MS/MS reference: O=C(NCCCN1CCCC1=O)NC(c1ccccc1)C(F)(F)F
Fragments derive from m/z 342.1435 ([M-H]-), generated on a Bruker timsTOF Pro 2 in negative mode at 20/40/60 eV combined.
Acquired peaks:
134.0410:100[C8H5FN-] 154.0470:67[C8H6F2N-] 342.1424:63[C16H19F3N3O2-] 272.1411:59[C15H18N3O2-] 167.0814:33 102.0362:32 322.1340:12[C16H18F2N3O2-] 272.1465:9
CCS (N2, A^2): 176.2
